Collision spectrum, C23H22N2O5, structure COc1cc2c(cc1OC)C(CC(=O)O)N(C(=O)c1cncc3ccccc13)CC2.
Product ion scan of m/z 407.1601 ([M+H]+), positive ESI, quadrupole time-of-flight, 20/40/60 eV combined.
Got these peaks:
407.1603|100 C23H23N2O5+
156.0452|87 C10H6NO+
128.0500|53 C9H6N+
192.1027|32 C11H14NO2+
185.0716|18 C11H9N2O+
347.1392|8 C21H19N2O3+
177.0789|6 C10H11NO2+
176.0712|4 C10H10NO2+
